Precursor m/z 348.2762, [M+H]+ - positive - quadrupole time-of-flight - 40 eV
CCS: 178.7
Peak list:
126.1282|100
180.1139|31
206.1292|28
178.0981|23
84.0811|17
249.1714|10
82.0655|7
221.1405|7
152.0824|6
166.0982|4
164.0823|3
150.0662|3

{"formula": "C19H33N5O", "smiles": "CCOc1ccnc(N2CCCN(CCN3CCC(C)CC3)CC2)n1", "name": "1-(4-ethoxypyrimidin-2-yl)-4-[2-(4-methylpiperidin-1-yl)ethyl]-1,4-diazepane"}
